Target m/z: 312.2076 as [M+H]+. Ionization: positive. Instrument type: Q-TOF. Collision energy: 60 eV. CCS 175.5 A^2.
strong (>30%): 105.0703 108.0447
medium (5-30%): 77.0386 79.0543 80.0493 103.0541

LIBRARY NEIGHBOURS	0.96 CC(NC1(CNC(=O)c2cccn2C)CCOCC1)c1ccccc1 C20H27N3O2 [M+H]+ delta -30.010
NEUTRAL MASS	311.1998
CANDIDATE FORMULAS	C11H27ClFN7 (+0.9 ppm), C19H25N3O (+1.8 ppm), C14H31FNO3P (-7.2 ppm), C13H30ClN3O3 (+8.8 ppm); 16 CHNOPSFCl formulas within 10 ppm
FORMULA	C19H25N3O
FRAGMENTS	108.0447 C6H6NO+; 105.0703 C8H9+; 80.0493 C5H6N+; 79.0543 C6H7+; 77.0386 C6H5+
DIAGNOSTIC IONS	77.0386 = phenyl
SMILES	Cc1ccccc1CN1CCC(NC(=O)c2cc[nH]c2C)CC1
